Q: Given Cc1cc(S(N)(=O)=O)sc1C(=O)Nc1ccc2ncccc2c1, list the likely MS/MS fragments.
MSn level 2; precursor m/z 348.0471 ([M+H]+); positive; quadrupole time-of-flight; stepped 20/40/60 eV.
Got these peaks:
#1 117.058 ... 0.197
#2 122.990 ... 0.038 "C6H3OS+"
#3 144.068 ... 0.087 "C9H8N2+"
#4 145.076 ... 0.133 "C9H9N2+"
#5 146.062 ... 0.211
#6 171.056 ... 0.363 "C10H7N2O+"
#7 186.952 ... 0.043 "C6H3O3S2+"
#8 203.979 ... 0.052 "C6H6NO3S2+"
#9 207.092 ... 0.046
#10 239.064 ... 0.150 "C14H11N2S+"
#11 267.059 ... 0.266 "C15H11N2OS+"
#12 348.047 ... 1.000 "C15H14N3O3S2+"
CCS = 187.0
